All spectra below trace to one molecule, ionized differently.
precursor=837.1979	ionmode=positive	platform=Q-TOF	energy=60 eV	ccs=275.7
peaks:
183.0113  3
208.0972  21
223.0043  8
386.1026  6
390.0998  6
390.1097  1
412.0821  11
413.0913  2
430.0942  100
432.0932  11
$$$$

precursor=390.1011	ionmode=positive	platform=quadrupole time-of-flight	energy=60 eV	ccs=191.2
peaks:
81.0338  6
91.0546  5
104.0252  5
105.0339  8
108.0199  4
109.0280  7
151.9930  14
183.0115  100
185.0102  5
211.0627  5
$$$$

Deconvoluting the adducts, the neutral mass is 407.1043 from 837.1979 as [2M+Na]+, 407.1044 from 390.1011 as [M+H-H2O]+.
{"formula": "C19H21NO7S", "fragments": "from the [M+H-H2O]+ precursor, 183.0115 C8H7O3S+, 151.9930 C7H4O2S+, 105.0339 C7H5O+, 104.0252 C7H4O+", "smiles": "CCOc1cc(NC(=O)c2ccccc2S(C)(=O)=O)c(C(=O)O)cc1OCC"}
